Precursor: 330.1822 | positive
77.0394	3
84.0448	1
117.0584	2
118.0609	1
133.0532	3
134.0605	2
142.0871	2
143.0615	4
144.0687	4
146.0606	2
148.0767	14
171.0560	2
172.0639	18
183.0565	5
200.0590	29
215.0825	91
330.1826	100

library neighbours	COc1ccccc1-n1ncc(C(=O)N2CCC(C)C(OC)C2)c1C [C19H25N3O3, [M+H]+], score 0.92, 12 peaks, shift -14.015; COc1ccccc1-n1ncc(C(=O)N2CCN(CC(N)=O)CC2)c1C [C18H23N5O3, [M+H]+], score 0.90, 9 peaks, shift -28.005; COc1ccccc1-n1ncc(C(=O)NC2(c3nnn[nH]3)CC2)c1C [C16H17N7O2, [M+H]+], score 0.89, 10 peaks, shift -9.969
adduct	[M+H]+
formula	C18H23N3O3
fragments	215.0825 C12H11N2O2+, 200.0590 C11H8N2O2+, 172.0639 C10H8N2O+
groups	amide; methoxy; benzene ring; morpholine; pyrazole
smiles	COc1ccccc1-n1ncc(C(=O)N2CC(C)OC(C)C2)c1C
name	(2R,6S)-4-[1-(2-methoxyphenyl)-5-methyl-1H-pyrazole-4-carbonyl]-2,6-dimethylmorpholine
instrument	Bruker timsTOF Pro 2
collision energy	20/40/60 eV combined
